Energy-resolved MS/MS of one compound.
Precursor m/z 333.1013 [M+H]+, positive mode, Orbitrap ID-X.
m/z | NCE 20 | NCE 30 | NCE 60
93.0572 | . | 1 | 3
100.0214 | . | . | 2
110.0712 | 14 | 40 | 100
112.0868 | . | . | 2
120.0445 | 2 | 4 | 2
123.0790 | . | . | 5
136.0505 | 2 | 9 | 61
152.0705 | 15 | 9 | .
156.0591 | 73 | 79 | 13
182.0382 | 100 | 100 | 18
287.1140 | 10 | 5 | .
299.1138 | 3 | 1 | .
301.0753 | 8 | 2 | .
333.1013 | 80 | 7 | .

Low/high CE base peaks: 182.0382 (C7H8N3OS+) / 110.0712 (C5H8N3+).
Fragment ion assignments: 182.0382 C7H8N3OS+, 156.0591 C6H10N3S+, 152.0705 C8H10NO2+, 136.0505 C6H6N3O+, 110.0712 C5H8N3+. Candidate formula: C15H16N4O3S. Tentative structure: N(C(=O)Nc1c2c(nn1C)CSC2)c1ccc(C(=O)OC)cc1.
